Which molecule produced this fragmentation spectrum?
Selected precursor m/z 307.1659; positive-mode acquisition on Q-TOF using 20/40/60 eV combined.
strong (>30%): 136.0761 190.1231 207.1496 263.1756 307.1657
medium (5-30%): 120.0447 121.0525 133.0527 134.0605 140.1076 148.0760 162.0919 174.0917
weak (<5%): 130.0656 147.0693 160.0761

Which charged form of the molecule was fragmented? [M+H]+
What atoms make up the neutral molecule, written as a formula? C16H22N2O4
What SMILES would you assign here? COc1ccccc1N1CCC(NC(=O)C(C)C(=O)O)CC1
